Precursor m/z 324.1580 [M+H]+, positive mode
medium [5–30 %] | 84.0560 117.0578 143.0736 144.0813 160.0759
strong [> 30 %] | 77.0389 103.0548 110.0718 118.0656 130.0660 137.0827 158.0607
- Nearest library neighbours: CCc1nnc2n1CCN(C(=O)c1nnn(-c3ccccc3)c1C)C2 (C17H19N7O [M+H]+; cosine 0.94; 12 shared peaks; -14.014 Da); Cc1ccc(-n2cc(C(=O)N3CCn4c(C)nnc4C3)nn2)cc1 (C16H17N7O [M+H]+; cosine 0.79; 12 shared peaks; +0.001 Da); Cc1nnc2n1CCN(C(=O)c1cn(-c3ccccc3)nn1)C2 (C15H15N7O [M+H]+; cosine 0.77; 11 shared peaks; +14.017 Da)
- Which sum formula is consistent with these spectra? C16H17N7O
- Note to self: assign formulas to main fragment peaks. 137.0827 C6H9N4+, 110.0718 C5H8N3+, 77.0389 C6H5+
- Characteristic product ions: 77.0389 = phenyl
- SMILES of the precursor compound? Cc1c(C(=O)N2CCn3c(C)nnc3C2)nnn1-c1ccccc1
- What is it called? 5-methyl-4-{3-methyl-5H,6H,7H,8H-[1,2,4]triazolo[4,3-a]pyrazine-7-carbonyl}-1-phenyl-1H-1,2,3-triazole
- Instrument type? Bruker timsTOF Pro 2
- Energy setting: 60 eV
